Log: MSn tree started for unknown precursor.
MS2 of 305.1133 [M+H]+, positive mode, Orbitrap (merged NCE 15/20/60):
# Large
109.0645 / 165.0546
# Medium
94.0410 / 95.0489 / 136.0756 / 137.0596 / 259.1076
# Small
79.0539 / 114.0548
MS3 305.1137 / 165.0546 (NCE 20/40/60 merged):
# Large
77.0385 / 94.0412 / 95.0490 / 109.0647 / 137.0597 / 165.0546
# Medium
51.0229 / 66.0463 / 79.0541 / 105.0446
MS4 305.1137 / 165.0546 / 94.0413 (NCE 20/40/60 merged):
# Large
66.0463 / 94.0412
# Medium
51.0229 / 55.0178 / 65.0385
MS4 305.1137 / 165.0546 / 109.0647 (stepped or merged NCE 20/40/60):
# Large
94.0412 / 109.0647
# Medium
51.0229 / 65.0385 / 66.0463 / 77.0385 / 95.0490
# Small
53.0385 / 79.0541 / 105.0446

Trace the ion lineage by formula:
C15H17N2O5+, minus C6H8N2O2 gives C9H9O3+, minus C3H3O2 gives C6H6O+
C15H17N2O5+, minus C6H8N2O2 gives C9H9O3+, minus C2O2 gives C7H9O+
What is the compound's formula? C15H16N2O5. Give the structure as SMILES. COc1ccc(C(NC(=O)Cc2cc(C)on2)C(=O)O)cc1.
